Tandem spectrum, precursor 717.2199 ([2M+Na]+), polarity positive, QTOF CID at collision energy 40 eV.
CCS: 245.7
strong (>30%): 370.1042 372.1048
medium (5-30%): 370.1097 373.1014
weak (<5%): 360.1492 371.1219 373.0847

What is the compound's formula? C16H18ClN5O2
